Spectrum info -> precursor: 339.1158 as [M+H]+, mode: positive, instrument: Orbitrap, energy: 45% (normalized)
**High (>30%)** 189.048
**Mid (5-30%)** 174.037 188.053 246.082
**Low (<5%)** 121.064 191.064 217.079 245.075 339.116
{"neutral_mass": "338.1089", "precursor_ion": "C19H19N2O2S+", "formula": "C19H18N2O2S", "groups": "amide, benzene ring, pyridine, thiophene", "smiles": "CC(Oc1ccccc1)C(=O)NCc1cncc(-c2cccs2)c1"}
